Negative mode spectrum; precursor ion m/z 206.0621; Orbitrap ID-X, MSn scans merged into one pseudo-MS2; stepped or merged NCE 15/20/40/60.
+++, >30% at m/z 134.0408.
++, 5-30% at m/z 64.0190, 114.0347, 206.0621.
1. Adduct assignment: [M-H]-
2. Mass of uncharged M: 207.0696
3. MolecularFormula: C11H10FNO2
4. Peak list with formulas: 134.0408 C8H5FN-, 114.0347 C8H4N-
5. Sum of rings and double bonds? 7
6. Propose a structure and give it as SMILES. OC(=O)CCn1ccc2ccc(F)cc21
7. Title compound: 3-(6-fluoro-1H-indol-1-yl)propanoic acid
